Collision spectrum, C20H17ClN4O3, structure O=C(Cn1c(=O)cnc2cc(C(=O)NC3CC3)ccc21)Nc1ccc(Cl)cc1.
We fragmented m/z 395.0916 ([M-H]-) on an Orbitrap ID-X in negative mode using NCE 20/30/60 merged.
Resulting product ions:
intense [above 30% of base peak] at m/z 159.0551 [C9H7N2O-], 189.0654 [C10H9N2O2-], 199.0497 [C11H7N2O2-], 242.0916 [C13H12N3O2-], 268.0707 [C14H10N3O3-].
moderate [5-30%] at m/z 82.0290 [C4H4NO-], 145.0397 [C8H5N2O-], 203.0445, 215.0447 [C11H7N2O3-], 215.0809, 228.0762 [C12H10N3O2-], 395.0890 [C20H16ClN4O3-].
